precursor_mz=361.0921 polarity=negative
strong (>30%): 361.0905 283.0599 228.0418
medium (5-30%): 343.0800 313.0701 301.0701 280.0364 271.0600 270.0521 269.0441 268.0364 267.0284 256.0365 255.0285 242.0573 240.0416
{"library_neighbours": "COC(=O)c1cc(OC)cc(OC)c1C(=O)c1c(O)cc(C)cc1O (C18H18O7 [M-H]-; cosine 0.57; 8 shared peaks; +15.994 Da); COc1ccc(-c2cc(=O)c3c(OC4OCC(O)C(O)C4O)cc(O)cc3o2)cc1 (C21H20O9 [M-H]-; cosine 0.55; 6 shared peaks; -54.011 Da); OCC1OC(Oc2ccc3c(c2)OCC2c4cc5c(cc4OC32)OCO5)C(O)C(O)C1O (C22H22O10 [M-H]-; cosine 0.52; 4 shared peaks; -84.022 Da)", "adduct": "[M-H]-", "formula": "C18H18O8", "precursor_ion": "C18H17O8-", "fragments": "313.0701 C17H13O6-, 283.0599 C16H11O5-, 268.0364 C15H8O5-, 267.0284 C15H7O5-, 256.0365 C14H8O5-, 255.0285 C14H7O5-, 240.0416 C14H8O4-, 228.0418 C13H8O4-", "class": "1-benzopyrans", "np_class": "Polyketides / Xanthones / Methyl xanthones", "name": "Secosterigmatocystin", "smiles": "COc1cc(O)c(C(CO)C(O)CO)c2oc3cccc(O)c3c(=O)c12", "reported_from": "Bipolaris sorokiniana, Aspergillus nidulans", "instrument": "Orbitrap ID-X", "collision_energy": "merged NCE 20/45/60"}
